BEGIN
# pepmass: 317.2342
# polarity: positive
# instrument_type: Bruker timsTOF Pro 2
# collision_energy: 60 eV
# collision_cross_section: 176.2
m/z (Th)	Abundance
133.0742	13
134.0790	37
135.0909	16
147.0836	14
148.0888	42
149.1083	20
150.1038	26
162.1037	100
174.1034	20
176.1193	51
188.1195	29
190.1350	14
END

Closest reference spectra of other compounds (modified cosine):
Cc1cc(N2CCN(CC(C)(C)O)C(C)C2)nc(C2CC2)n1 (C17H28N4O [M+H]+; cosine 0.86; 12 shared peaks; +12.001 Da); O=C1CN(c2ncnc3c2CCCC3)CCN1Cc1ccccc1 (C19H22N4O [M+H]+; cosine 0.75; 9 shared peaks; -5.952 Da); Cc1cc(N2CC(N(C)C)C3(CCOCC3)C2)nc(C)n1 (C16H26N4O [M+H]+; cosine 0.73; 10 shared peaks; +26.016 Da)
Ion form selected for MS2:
[M+H]+
Proposed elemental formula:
C18H28N4O
Proposed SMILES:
CC(C)(CC1CCCN(c2ncnc3c2CCCC3)C1)C(N)=O
